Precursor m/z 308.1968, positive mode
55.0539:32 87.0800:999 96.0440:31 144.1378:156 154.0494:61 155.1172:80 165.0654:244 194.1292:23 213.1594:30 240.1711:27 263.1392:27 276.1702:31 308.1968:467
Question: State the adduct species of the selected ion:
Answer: [M+H]+
Question: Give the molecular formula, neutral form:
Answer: C16H25N3O3
Question: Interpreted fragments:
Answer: 276.1702 C15H22N3O2+; 165.0654 C8H9N2O2+; 144.1378 C8H18NO+; 96.0440 C5H6NO+; 87.0800 C5H11O+; 55.0539 C4H7+
Question: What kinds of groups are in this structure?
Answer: amide; methoxy; piperidine
Question: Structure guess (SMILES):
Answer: c1(C2CC2)nc(C2CCCN(C(=O)C(C)(C)COC)C2)no1
Question: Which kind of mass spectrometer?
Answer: Orbitrap ID-X
Question: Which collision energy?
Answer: NCE 20%
